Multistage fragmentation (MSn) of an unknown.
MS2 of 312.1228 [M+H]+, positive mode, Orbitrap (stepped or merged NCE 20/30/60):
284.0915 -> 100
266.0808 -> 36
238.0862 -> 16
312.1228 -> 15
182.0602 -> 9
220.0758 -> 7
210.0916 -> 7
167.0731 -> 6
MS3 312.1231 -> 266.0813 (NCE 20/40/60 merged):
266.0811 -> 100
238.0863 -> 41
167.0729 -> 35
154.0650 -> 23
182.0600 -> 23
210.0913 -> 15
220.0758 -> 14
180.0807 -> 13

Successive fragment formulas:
C18H18NO4+ -(C2H6O)-> C16H12NO3+
{"formula": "C18H17NO4", "smiles": "c12c(cc(C(=O)OCC)c(=O)n1-c1ccccc1)C(=O)CCC2"}
